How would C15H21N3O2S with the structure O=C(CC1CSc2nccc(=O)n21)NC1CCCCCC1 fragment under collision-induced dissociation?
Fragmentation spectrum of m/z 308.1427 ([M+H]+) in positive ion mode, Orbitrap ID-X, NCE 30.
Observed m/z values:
195.0220 100 C8H7N2O2S+
180.1381 55 C11H18NO+
84.0442 30 C4H6NO+
167.0272 11 C7H7N2OS+
308.1422 9 C15H22N3O2S+
